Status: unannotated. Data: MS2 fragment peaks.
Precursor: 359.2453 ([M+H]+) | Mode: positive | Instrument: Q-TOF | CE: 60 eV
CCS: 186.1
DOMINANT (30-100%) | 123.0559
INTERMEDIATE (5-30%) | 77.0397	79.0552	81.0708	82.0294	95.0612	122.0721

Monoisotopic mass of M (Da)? 358.2369
Write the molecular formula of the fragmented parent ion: C20H31N4O2+
Annotated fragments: 123.0559 C6H7N2O+, 122.0721 C6H8N3+, 95.0612 C5H7N2+, 82.0294 C4H4NO+, 81.0708 C6H9+, 79.0552 C6H7+, 77.0397 C6H5+
The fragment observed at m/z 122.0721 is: C6H8N3+
Name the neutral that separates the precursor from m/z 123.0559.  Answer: C14H24N2O
Write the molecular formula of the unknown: C20H30N4O2
From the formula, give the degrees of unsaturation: 8
Functional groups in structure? amide; imidazole
Putative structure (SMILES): Cc1nc(C(=O)N2CC(C)CN(C(=O)C3(C4CC4)CC3)CC2C)c(C)[nH]1
Which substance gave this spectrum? 4-{[1,1'-bi(cyclopropane)]-1-carbonyl}-1-(2,5-dimethyl-1H-imidazole-4-carbonyl)-2,6-dimethyl-1,4-diazepane
